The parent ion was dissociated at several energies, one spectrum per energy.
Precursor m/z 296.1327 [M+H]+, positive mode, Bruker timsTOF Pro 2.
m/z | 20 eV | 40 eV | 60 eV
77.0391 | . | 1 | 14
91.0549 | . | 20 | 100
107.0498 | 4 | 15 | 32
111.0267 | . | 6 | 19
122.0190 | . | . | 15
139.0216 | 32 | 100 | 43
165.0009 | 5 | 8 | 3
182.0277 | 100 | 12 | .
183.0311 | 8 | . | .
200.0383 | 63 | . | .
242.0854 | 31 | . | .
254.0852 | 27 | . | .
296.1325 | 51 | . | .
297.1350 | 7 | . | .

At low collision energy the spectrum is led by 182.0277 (C8H8NO2S+); at high energy, 91.0549 (C7H7+) takes over.
Question: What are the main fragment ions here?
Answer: 254.0852 C12H16NO3S+, 242.0854 C11H16NO3S+, 200.0383 C8H10NO3S+, 182.0277 C8H8NO2S+, 139.0216 C7H7OS+, 122.0190 C7H6S+, 111.0267 C6H7S+, 91.0549 C7H7+
Question: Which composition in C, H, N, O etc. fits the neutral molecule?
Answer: C15H21NO3S
Question: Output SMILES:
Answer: C=CC(C)NC(=O)Cc1ccc(S(=O)(=O)C(C)C)cc1
